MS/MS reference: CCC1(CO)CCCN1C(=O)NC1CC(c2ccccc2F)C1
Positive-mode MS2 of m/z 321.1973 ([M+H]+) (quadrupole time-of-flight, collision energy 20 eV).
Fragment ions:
strong (30-100%): 130.123 [C7H16NO+]	321.198 [C18H26FN2O2+]
medium (5-30%): 112.113 [C7H14N+]	303.188 [C18H24FN2O+]
weak (0-5%): 95.086 [C7H11+]	149.077 [C10H10F+]
CCS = 183.3
